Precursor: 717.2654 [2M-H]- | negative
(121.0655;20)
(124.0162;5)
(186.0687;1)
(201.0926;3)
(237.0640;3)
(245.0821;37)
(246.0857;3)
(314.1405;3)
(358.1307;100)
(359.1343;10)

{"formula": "C19H21NO6", "precursor_ion": "C38H41N2O12-", "smiles": "Cc1ccc(OCc2ccc(C(=O)N3CCOCC3C(=O)O)o2)c(C)c1", "instrument": "Bruker timsTOF Pro 2", "collision_energy": "20/40/60 eV combined", "ccs": "257.2"}
